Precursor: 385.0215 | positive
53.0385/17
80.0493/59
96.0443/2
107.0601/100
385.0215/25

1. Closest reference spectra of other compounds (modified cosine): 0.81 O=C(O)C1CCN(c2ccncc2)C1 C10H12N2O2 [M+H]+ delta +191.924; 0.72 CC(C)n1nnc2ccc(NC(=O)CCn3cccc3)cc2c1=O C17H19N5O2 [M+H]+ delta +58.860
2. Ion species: [M+H]+
3. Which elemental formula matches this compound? C15H17BrN2O3S
4. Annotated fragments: 107.0601 C6H7N2+; 80.0493 C5H6N+
5. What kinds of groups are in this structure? sulfonamide; benzene ring; pyridine; aryl bromide
6. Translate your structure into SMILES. CCCOc1cc(S(=O)(=O)NCc2ccncc2)ccc1Br
7. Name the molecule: 4-bromo-3-propoxy-N-(4-pyridinylmethyl)benzenesulfonamide
8. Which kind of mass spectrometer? Orbitrap ID-X, MSn scans merged into one pseudo-MS2
9. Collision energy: stepped or merged NCE 20/40/45/60
